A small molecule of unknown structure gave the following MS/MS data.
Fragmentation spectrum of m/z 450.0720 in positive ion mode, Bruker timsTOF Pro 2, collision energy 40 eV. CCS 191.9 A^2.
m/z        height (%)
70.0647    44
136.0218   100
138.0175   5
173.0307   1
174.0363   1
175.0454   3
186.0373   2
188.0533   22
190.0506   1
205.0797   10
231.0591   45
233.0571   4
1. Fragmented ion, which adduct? [M+H]+
2. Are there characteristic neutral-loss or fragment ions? 70.0647 = pyrrolinium (proline/pyrrolidine immonium)
3. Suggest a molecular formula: C20H20ClN3O3S2
4. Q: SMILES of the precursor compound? CS(=O)(=O)c1ccc(CNC(=O)N2CCCC2c2nc3ccccc3s2)cc1Cl
